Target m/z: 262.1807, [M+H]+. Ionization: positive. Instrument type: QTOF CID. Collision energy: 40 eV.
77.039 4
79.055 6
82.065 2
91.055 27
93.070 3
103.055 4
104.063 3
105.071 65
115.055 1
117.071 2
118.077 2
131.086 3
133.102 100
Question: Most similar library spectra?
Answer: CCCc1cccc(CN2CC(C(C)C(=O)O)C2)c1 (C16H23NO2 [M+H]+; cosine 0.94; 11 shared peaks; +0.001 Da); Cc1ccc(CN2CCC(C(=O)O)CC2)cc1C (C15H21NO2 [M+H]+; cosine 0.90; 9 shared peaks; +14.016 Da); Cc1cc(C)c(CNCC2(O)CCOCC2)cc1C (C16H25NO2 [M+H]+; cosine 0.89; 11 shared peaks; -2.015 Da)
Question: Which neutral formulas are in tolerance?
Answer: C9H23N7S (-0.5 ppm), C16H23NO2 (+2.1 ppm), C13H24FNO3 (-2.3 ppm), C11H24ClN5 (+5.4 ppm), C9H20FN7O (+8.0 ppm)
Question: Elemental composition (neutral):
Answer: C16H23NO2
Question: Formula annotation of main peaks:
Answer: 133.102 C10H13+; 105.071 C8H9+; 91.055 C7H7+; 79.055 C6H7+; 77.039 C6H5+
Question: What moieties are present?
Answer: carboxylic acid, tertiary amine, benzene ring, piperidine
Question: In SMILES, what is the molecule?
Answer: CCCc1cccc(CN2CCC(C(=O)O)CC2)c1
Question: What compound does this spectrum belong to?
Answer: 1-[(3-propylphenyl)methyl]piperidine-4-carboxylic acid
